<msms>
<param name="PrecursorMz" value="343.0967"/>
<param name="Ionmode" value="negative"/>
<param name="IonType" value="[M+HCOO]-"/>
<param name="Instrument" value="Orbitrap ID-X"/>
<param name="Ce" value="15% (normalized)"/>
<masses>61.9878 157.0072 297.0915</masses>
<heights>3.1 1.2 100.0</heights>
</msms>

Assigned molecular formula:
C13H18N2O4S
Major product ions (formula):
297.0915 C13H17N2O4S-
Structure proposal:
O=C(O)C1CCC(CNS(=O)(=O)c2cccnc2)CC1
